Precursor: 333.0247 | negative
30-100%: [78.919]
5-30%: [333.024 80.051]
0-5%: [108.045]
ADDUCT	[M-H]-
FORMULA	C15H15BrN2O2
PRECURSOR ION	C15H14BrN2O2-
SMILES	Cc1cccc(CNC(=O)c2ccn(C)c(=O)c2)c1Br
INSTRUMENT	Bruker timsTOF Pro 2
COLLISION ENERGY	20/40/60 eV combined
CCS	175.0
